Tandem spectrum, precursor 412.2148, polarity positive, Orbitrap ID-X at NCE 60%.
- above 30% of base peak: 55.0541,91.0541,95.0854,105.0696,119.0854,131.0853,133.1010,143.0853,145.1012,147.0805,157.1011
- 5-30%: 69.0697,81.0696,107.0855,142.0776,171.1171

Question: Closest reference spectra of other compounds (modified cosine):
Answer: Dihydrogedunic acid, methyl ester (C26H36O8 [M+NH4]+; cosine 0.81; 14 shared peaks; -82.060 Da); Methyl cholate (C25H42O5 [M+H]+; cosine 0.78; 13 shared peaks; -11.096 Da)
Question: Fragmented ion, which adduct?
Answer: [M+H-H2O]+
Question: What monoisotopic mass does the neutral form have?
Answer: 429.2185
Question: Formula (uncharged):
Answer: C21H35NO6S
Question: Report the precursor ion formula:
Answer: C21H34NO5S+
Question: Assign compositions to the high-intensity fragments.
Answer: 69.0697 C5H9+
Question: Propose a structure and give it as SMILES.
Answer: COC1C=CC(C)(O)C(SCC(N)C(=O)O)CC(=O)OC(C)C(C)CCC=C1C
